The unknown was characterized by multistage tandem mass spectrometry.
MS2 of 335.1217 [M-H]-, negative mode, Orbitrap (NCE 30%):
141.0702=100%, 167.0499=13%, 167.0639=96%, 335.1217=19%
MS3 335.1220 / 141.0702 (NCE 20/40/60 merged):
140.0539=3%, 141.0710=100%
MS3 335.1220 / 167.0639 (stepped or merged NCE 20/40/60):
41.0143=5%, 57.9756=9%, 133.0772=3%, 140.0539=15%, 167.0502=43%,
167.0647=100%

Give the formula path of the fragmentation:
C20H19N2OS-, minus C9H10N2OS gives C11H9-
C20H19N2OS-, minus C12H8O gives C8H11N2S-
FORMULA: C20H20N2OS
SMILES: CC1CCc2nc(NC(=O)Cc3cccc4ccccc34)sc2C1
